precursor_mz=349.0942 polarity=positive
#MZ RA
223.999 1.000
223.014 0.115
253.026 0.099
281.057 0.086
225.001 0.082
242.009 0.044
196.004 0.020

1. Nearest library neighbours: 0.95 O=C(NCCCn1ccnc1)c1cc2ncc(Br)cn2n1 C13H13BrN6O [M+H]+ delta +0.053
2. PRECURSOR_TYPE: [M+H]+
3. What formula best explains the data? C16H14F2N4OS
4. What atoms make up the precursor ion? C16H15F2N4OS+
5. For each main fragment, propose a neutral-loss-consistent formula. 281.057 C13H11F2N2OS+; 253.026 C11H7F2N2OS+; 242.009 C13H5FNOS+; 223.999 C10H4F2NOS+; 223.014 C10H5F2N2S+
6. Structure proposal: O=C(NCCCn1ccnc1)c1csc(-c2c(F)cccc2F)n1
7. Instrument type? Bruker timsTOF Pro 2
8. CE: 40 eV
9. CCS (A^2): 183.5
